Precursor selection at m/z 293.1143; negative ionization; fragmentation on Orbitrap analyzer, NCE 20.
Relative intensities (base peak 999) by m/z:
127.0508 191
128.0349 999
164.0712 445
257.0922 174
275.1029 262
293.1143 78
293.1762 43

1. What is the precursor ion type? [M-H]-
2. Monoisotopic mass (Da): 294.1216
3. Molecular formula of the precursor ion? C14H17N2O5-
4. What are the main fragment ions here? 275.1029 C14H15N2O4-; 164.0712 C9H10NO2-; 128.0349 C5H6NO3-
5. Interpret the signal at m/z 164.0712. C9H10NO2-
6. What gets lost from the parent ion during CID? H2O (water) to 275.1029; C5H7NO3 (pyroglutamic acid) to 164.0712
7. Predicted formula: C14H18N2O5
8. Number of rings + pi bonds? 7
9. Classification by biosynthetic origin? Amino acids and Peptides; Small peptides
10. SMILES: NC(CCC(=O)NC(Cc1ccccc1)C(=O)O)C(=O)O
11. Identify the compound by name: H-gamma-glu-phe-oh
